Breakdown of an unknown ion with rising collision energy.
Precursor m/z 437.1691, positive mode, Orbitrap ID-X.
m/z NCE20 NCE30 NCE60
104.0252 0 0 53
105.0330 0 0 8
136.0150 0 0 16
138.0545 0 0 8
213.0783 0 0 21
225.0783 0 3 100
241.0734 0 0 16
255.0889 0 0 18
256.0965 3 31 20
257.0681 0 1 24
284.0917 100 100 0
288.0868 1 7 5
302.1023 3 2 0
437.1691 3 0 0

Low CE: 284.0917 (C16H14NO4+) most intense. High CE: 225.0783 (C14H11NO2+) most intense.
Which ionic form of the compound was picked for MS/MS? [M+H]+. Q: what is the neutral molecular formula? C24H24N2O6. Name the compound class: Benzenoids > Benzene and substituted derivatives. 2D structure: COc1ccc(OC)c(NC(=O)c2ccc(C(=O)Nc3cc(OC)ccc3OC)cc2)c1.
